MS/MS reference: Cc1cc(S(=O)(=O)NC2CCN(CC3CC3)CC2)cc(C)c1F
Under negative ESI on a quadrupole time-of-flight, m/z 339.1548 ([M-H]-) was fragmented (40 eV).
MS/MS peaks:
{"msms": {"115.0111": 0.11,"123.0610": [0.21, "C8H8F-"],"123.0637": 0.13,"164.0884": 0.30,"187.0242": 0.32,"202.0337": 0.25,"228.0496": [0.38, "C10H11FNO2S-"],"339.1532": [1.00, "C17H24FN2O2S-"]}}
CCS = 188.8
